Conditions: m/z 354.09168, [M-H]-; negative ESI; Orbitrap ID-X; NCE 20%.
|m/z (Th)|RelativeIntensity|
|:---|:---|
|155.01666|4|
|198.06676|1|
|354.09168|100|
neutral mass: 355.0991
candidate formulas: C18H17N3O3S (-0.3 ppm), C13H12F3N7O2 (-4.2 ppm), C19H18NO4P (+4.5 ppm); 48 CHNOPSFCl formulas within 5 ppm
formula: C18H17N3O3S
fragments: 155.01666 C7H7O2S-
smiles: Cn1ccnc1-c1cccc(NC(=O)c2ccc(S(C)(=O)=O)cc2)c1
